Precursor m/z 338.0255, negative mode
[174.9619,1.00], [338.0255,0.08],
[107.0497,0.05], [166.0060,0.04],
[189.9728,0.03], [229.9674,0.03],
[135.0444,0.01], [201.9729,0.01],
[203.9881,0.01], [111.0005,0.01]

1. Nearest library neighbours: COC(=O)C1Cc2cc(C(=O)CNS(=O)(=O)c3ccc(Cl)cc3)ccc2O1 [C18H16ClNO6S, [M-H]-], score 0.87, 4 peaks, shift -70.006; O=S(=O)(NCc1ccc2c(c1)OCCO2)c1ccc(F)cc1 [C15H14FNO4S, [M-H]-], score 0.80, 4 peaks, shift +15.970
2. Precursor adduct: [M-H]-
3. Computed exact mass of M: 339.0332
4. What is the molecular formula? C15H14ClNO4S
5. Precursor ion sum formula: C15H13ClNO4S-
6. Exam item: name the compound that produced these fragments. benzyl {[(4-chlorophenyl)sulfonyl]amino}acetate
7. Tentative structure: S(=O)(=O)(NCC(=O)OCc1ccccc1)c1ccc(Cl)cc1
8. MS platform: Orbitrap ID-X
9. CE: 30% (normalized)
